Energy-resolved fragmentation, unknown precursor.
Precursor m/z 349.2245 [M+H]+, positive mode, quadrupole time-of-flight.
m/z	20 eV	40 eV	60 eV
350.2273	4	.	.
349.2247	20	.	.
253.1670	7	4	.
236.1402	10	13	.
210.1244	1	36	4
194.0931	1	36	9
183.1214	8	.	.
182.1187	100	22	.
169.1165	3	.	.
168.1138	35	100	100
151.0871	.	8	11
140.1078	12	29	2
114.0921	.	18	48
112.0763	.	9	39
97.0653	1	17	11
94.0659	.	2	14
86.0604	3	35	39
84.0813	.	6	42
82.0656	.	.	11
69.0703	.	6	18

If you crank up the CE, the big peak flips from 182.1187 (C10H16NO2+) to 168.1138 (C8H14N3O+).
fragments	236.1402 C12H18N3O2+, 210.1244 C10H16N3O2+, 194.0931 C9H12N3O2+, 182.1187 C10H16NO2+, 168.1138 C8H14N3O+, 151.0871 C8H11N2O+, 140.1078 C8H14NO+, 114.0921 C6H12NO+
formula	C18H28N4O3
smiles	Cc1noc(C2CCN(C(=O)CC(C)NC(=O)C3CCCC3)CC2)n1
